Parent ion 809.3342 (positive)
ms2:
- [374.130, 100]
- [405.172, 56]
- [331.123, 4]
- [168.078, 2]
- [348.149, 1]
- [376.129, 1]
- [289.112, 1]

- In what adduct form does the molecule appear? [2M+H]+
- Molecular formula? C18H24N6O3S
- What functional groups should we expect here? amide; imide; urea; thioether; benzene ring; morpholine
- Enter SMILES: CCc1ccccc1-n1c(SCC(=O)NC(=O)NC)nnc1N1CCOCC1
- Which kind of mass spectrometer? Bruker timsTOF Pro 2
- CE: 20/40/60 eV combined
- CCS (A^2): 269.9
